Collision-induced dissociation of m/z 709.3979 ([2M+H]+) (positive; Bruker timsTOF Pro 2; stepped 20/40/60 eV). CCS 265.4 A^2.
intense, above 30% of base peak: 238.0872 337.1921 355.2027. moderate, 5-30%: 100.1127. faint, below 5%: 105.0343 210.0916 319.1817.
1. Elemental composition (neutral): C21H26N2O3
2. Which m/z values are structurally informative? 105.0343 = benzoyl
3. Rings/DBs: 10
4. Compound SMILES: CCN(CC(C)(C)O)C(=O)c1ccc(C)c(NC(=O)c2ccccc2)c1
